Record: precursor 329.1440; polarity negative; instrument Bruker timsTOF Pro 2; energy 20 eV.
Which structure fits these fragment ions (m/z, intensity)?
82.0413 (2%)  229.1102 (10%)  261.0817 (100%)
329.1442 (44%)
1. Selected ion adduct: [M-H]-
2. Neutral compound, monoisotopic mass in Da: 330.1514
3. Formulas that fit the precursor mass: C17H22N4OS (-0.5 ppm), C16H26O5S (+3.6 ppm), C12H17F3N8 (-4.7 ppm), C15H27N2O2PS (-5.5 ppm), C13H28ClFN2O2S (-9.5 ppm); 45 CHNOPSFCl formulas within 10 ppm
4. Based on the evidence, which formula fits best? C17H22N4OS
5. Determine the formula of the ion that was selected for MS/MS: C17H21N4OS-
6. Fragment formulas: 261.0817 C12H13N4OS-, 229.1102 C12H13N4O-
7. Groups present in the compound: amide, thioether, benzene ring
8. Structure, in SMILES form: Cc1ccc(SC2CCCC2)c(C(=O)NCc2ncnn2C)c1
